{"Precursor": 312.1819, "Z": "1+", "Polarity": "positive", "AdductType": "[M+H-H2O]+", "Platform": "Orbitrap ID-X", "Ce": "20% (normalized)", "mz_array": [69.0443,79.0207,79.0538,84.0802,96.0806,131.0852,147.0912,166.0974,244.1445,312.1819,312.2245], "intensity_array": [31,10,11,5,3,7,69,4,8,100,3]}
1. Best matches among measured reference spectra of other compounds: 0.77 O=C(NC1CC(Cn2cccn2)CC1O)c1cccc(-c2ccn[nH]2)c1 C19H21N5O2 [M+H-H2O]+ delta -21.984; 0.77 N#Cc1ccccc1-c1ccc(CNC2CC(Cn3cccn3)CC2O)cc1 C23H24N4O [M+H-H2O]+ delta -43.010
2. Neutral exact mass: 329.1852
3. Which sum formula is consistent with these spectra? C17H23N5O2
4. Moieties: amide, alcohol, pyrazole
5. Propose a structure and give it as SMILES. O=C(NC1CC(Cn2cccn2)CC1O)c1[nH]ncc1C1CCC1
